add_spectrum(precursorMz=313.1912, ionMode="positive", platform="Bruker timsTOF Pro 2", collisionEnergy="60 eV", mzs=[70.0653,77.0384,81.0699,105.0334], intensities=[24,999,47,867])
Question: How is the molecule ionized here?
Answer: [M+H-CH3OH]+
Question: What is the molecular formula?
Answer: C20H28N2O3
Question: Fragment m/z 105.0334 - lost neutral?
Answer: C12H20N2O
Question: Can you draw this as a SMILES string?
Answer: COC1(C(C)NC(=O)C2CCN(C(=O)c3ccccc3)CC2)CCC1
